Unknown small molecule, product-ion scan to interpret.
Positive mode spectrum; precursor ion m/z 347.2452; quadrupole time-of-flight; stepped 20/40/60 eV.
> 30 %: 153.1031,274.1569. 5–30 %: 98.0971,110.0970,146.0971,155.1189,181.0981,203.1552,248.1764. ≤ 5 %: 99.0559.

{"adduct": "[M+H]+", "formula": "C19H30N4O2", "smiles": "CC(C(=O)NC(=O)NC(C)(C)C)N1CCC(Nc2ccccc2)CC1"}
